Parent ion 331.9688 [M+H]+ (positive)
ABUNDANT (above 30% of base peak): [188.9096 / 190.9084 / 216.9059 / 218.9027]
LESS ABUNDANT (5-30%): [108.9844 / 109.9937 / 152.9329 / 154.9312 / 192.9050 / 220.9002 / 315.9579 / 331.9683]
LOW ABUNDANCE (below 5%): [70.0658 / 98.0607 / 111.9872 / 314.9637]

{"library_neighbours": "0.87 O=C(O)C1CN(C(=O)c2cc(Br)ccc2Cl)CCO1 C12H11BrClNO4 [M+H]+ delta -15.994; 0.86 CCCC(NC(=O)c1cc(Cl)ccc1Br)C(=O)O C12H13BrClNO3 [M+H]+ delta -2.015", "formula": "C12H11BrClNO3", "fragments": "216.9059 C7H3BrClO+, 188.9096 C6H3BrCl+, 152.9329 C6H2Br+, 109.9937 C6H3Cl+, 108.9844 C6H2Cl+", "groups": "carboxylic acid; amide; benzene ring; pyrrolidine; aryl chloride; aryl bromide", "smiles": "O=C(O)C1CCN(C(=O)c2cc(Cl)ccc2Br)C1", "instrument": "Bruker timsTOF Pro 2", "collision_energy": "stepped 20/40/60 eV", "ccs": "160.3"}
